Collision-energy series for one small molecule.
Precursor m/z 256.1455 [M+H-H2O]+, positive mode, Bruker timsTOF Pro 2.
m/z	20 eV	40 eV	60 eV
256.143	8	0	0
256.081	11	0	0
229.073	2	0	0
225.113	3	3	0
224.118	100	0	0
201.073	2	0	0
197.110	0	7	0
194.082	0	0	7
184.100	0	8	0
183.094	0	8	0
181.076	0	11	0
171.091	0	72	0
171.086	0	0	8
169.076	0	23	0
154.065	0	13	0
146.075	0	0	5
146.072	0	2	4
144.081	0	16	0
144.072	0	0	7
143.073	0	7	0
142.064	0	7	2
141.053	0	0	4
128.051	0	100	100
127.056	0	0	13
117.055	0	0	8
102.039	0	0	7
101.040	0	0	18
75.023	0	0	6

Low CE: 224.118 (C14H14N3+) most intense. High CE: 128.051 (C9H6N+) most intense.
What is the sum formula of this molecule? C15H19N3O2
Please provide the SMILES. COCCC(=O)NCCNc1ccc2ccccc2n1
